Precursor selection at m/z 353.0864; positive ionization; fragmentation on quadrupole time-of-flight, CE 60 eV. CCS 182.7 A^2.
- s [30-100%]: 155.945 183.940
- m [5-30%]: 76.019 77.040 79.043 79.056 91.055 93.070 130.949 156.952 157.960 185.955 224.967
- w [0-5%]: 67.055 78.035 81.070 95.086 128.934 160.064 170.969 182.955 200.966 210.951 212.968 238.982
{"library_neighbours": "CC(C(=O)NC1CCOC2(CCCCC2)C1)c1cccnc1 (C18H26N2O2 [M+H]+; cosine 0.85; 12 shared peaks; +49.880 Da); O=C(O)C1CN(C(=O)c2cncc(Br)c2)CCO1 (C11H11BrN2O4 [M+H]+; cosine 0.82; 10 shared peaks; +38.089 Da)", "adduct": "[M+H]+", "formula": "C16H21BrN2O2", "fragments": "183.940 C6H3BrNO+, 156.952 C5H4BrN+, 155.945 C5H3BrN+", "smiles": "O=C(NCC1CCC2(CCCCC2)O1)c1cncc(Br)c1"}
